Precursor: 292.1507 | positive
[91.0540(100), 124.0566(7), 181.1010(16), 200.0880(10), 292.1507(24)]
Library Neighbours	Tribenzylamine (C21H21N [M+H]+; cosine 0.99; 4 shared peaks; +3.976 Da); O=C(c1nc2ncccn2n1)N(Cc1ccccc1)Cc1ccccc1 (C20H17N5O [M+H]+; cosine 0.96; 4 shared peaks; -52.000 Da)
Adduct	[M+H]+
Candidate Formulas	C17H19F2NO (-0.2 ppm), C7H17F4N7O (+1.2 ppm), C11H21N3O6 (+1.3 ppm), C13H26NO2PS (+4.2 ppm); 11 CHNOPSFCl formulas within 5 ppm
Formula	C17H19F2NO
Neutral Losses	C7H8 (toluene) to 200.0880
Groups	alcohol; tertiary amine; benzene ring
Smiles	OCC(F)(F)CN(Cc1ccccc1)Cc1ccccc1
Name	3-(dibenzylamino)-2,2-difluoropropan-1-ol
Instrument	Orbitrap ID-X
Collision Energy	NCE 20
